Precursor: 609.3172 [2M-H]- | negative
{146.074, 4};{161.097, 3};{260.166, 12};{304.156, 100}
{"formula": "C17H23NO4", "fragments": "304.156 C17H22NO4-; 260.166 C16H22NO2-; 146.074 C10H10O-", "groups": "carboxylic acid; lactam; methoxy; benzene ring", "smiles": "CCCCN1C(=O)CCC(C(=O)O)C1c1ccc(OC)cc1", "name": "1-butyl-2-(4-methoxyphenyl)-6-oxopiperidine-3-carboxylic acid", "instrument": "Bruker timsTOF Pro 2", "collision_energy": "20/40/60 eV combined", "ccs": "249.1"}
